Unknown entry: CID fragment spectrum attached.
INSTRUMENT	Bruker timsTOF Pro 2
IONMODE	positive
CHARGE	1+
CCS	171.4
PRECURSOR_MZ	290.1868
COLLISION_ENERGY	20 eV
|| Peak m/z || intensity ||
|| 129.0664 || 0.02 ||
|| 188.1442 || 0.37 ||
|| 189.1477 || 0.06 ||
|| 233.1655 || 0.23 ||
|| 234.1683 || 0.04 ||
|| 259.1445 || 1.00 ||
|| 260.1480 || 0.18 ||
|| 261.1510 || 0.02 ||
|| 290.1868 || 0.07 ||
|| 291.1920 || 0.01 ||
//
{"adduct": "[M+H]+", "neutral_mass": "289.1790", "precursor_ion": "C16H24N3O2+", "fragments": "259.1445 C15H19N2O2+, 233.1655 C14H21N2O+, 188.1442 C13H18N+", "neutral_losses": "CH5N (methylamine) to 259.1445", "formula": "C16H23N3O2", "rdbe": "7", "groups": "amide, imide, tertiary amine, urea, benzene ring, piperidine", "smiles": "C(=O)(NC)NC(=O)C(C)N1CCC(c2ccccc2)CC1", "name": "3-methyl-1-[2-(4-phenylpiperidin-1-yl)propanoyl]urea"}
